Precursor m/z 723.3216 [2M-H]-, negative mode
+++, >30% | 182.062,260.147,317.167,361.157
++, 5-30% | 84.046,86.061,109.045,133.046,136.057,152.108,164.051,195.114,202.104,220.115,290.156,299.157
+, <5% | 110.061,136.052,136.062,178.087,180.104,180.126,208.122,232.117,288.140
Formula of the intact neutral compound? C19H23FN2O4
Assigned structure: O=C(O)CN(Cc1ccc(F)cc1)C(=O)C1CCCN(C(=O)C2CC2)C1
Name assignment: 2-[1-(1-cyclopropanecarbonylpiperidin-3-yl)-N-[(4-fluorophenyl)methyl]formamido]acetic acid
MS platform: Bruker timsTOF Pro 2
CE: 60 eV
CCS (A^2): 262.9
